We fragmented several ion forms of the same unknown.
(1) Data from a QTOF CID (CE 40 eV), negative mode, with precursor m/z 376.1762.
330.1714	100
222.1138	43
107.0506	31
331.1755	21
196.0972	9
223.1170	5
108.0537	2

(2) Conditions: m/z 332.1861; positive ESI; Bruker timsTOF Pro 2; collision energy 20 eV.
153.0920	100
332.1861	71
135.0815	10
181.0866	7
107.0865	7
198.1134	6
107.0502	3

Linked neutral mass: 331.1780 from 376.1762 as [M+HCOO]-; 331.1788 from 332.1861 as [M+H]+
formula	C19H25NO4
fragments	from the [M+HCOO]- precursor, 330.1714 C19H24NO4-, 222.1138 C12H16NO3-, 196.0972 C10H14NO3-, 107.0506 C7H7O-
smiles	CC(Cc1cccc(O)c1)NC(=O)C12CCC(C(=O)O)(CC1)CC2
